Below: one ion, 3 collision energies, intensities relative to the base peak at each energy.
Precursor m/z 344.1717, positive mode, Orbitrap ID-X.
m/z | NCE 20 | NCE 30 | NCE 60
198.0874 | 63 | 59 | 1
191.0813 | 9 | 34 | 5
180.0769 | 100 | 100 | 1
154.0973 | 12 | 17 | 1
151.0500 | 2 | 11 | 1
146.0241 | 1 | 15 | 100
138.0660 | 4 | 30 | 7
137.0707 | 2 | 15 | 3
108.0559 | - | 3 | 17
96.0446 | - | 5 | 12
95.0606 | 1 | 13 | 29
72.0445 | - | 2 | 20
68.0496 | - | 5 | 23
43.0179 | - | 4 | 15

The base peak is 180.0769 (C8H10N3O2+) when the collision energy is low and 146.0241 (C8H4NO2+) when it is high.
Q: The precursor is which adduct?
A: [M+H]+
Q: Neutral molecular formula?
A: C17H21N5O3
Q: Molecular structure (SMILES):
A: Cc1nc(C2CCN(C(=O)Nc3ccc(C(=O)N(C)C)cc3)C2)no1
